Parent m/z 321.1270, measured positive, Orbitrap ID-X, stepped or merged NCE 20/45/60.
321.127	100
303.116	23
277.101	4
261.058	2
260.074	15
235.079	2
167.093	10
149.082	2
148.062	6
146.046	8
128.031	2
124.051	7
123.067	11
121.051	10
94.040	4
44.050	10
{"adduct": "[M+H]+", "neutral_mass": "320.1197", "candidate_formulas": "C14H14F2N6O (0.0 ppm), C16H20N2O3S (+0.8 ppm), C12H24F3O2PS (+3.3 ppm), C13H18F6O2 (-4.3 ppm), C11H20F4N2O2S (+4.9 ppm); 30 CHNOPSFCl formulas within 5 ppm", "formula": "C14H14F2N6O", "precursor_ion": "C14H15F2N6O+", "fragments": "303.116 C14H13F2N6+, 260.074 C12H8F2N5+, 148.062 C6H6N5+, 146.046 C6H4N5+, 44.050 C2H6N+", "groups": "alcohol, aniline nitrogen, benzene ring, pyrazole, pyrimidine, aryl fluoride", "smiles": "Cn1ncc2c(NCCO)nc(Nc3ccc(F)c(F)c3)nc21"}
